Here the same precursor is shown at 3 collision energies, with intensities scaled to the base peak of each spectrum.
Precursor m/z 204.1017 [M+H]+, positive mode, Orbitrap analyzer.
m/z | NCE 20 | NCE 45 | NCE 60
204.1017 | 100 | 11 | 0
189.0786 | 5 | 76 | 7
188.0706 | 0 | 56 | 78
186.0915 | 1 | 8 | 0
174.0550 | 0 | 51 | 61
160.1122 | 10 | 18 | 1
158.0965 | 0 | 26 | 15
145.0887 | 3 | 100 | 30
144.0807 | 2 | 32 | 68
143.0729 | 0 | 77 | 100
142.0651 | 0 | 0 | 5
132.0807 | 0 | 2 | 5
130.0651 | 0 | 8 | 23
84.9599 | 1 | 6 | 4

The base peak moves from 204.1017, C12H14NO2+, at the lowest energy to 143.0729, C10H9N+, at the highest.
1. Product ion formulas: 189.0786 C11H11NO2+, 188.0706 C11H10NO2+, 174.0550 C10H8NO2+, 160.1122 C11H14N+, 158.0965 C11H12N+, 145.0887 C10H11N+, 144.0807 C10H10N+, 143.0729 C10H9N+
2. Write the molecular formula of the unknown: C12H13NO2
3. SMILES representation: CC1=Nc2cccc(C(=O)O)c2C1(C)C
